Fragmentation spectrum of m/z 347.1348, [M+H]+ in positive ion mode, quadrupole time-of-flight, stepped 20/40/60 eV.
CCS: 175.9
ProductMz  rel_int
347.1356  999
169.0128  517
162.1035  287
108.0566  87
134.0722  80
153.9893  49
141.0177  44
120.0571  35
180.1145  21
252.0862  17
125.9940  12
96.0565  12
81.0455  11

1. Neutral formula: C17H19FN4OS
2. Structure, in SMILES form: CSc1cccc(F)c1C(=O)NC1CCCN(c2cccnn2)C1
3. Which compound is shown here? 2-fluoro-6-(methylsulfanyl)-N-[1-(pyridazin-3-yl)piperidin-3-yl]benzamide
